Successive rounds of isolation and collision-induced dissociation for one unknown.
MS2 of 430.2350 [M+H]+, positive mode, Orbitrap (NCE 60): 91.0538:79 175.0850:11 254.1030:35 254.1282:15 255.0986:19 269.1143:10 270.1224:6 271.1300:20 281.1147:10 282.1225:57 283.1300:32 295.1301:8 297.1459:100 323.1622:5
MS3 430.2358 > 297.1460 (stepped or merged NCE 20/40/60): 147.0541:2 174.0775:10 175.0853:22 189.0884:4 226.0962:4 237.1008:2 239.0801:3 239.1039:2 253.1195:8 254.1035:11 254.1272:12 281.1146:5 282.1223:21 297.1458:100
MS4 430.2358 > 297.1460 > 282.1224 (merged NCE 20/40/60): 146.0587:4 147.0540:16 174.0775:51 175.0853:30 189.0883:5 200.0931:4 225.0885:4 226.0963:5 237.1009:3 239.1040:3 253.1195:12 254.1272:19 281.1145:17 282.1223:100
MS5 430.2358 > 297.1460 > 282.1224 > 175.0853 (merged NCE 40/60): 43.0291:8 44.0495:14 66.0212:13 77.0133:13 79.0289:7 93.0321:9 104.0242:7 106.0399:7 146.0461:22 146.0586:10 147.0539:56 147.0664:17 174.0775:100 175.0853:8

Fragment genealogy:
C24H28N7O+ -(C9H11N)-> C15H17N6O+ -(CH3)-> C14H14N6O+ -(C6H5NO)-> C8H9N5+
Q: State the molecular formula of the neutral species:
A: C24H27N7O
Q: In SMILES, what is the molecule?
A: COc1ccc(Nc2nc(N3CCN(Cc4ccccc4)CC3)nc3c2cnn3C)cc1
